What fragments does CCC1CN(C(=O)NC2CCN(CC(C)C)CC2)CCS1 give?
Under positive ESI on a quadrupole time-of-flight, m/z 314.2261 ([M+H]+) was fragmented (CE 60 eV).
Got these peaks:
s > 30 % at m/z 84.081 / 140.144 / 104.017.
m 5–30 % at m/z 87.027 / 183.149 / 116.017 / 127.087 / 110.097 / 82.066 / 98.097 / 88.022 / 115.058 / 125.120 / 138.129 / 76.022 / 85.011 / 132.085.
w ≤ 5 % at m/z 86.097 / 158.064.
CCS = 178.5
